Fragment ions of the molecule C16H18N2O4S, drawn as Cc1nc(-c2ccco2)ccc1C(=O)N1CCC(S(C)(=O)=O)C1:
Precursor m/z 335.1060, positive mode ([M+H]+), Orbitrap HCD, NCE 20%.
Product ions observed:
186.0549 9 C11H8NO2+
255.1126 5 C15H15N2O2+
335.1056 100 C16H19N2O4S+
